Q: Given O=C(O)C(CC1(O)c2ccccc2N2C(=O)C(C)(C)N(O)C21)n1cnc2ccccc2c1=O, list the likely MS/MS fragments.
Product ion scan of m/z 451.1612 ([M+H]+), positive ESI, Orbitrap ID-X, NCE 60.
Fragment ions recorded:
strong (>30%): 129.070 156.081 [C11H10N+] 182.084 [C12H10N2+] 185.108 [C12H13N2+] 197.108 [C13H13N2+]
medium (5-30%): 56.049 [C3H6N+] 69.033 [C4H5O+] 128.062 142.065 [C10H8N+] 147.055 [C8H7N2O+] 155.073 [C11H9N+] 168.081 [C12H10N+] 183.092 [C12H11N2+] 195.092 [C13H11N2+] 196.099 [C13H12N2+] 213.103 [C13H13N2O+]
